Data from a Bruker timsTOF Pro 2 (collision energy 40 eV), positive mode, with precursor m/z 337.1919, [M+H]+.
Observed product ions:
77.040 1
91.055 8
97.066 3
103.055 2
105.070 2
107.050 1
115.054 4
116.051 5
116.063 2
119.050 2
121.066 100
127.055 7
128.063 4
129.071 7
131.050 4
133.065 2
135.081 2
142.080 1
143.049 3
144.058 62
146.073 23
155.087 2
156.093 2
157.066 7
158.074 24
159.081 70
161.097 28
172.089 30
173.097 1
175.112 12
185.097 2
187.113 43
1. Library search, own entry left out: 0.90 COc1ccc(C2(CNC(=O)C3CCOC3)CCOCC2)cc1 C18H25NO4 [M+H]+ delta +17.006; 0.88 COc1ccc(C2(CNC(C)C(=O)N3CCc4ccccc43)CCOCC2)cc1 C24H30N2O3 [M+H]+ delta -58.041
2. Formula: C21H24N2O2
3. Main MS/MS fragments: 159.081 C11H11O+; 144.058 C10H8O+; 121.066 C8H9O+
4. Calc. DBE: 11
5. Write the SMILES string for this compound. COc1ccc(C2(CNCc3ccc(C#N)cc3)CCOCC2)cc1
